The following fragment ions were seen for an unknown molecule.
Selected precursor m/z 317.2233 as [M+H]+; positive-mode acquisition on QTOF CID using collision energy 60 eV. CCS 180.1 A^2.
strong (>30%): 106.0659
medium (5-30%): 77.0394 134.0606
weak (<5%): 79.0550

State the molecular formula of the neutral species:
C19H28N2O2
Translate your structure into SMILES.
c1(C(N)=O)ccc(CN2CCCC2C2CCCCC2(C)O)cc1
